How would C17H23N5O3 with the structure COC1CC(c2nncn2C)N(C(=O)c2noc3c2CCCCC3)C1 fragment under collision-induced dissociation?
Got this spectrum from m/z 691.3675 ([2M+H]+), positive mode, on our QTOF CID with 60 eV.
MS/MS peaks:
mass=346.1882, height=1000;
mass=263.1392, height=703;
mass=247.1191, height=298;
mass=237.1237, height=67;
mass=235.1441, height=89;
mass=231.1131, height=100;
mass=214.0867, height=45;
mass=164.0714, height=268;
mass=136.0760, height=214;
mass=110.0717, height=62;
mass=100.0761, height=106;
mass=84.0560, height=107
